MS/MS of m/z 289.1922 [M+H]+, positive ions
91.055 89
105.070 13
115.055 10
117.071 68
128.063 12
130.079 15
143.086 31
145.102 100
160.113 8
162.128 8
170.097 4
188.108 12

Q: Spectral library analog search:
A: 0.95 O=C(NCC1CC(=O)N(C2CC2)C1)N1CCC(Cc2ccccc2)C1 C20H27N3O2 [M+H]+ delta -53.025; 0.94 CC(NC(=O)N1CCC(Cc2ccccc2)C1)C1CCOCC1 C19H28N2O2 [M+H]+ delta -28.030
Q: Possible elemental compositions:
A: C14H25FN2O3 (0.0 ppm), C17H24N2O2 (+4.0 ppm), C12H25ClN6 (+6.9 ppm); 13 CHNOPSFCl formulas within 10 ppm
Q: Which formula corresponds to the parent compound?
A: C17H24N2O2
Q: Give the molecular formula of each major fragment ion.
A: 145.102 C11H13+, 117.071 C9H9+, 91.055 C7H7+
Q: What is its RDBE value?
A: 7
Q: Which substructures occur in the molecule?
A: urea, benzene ring, pyrrolidine
Q: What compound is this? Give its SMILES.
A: O=C(NCC1CCCO1)N1CCC(Cc2ccccc2)C1
Q: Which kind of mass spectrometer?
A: Bruker timsTOF Pro 2
Q: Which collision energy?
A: 40 eV
Q: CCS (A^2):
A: 172.3
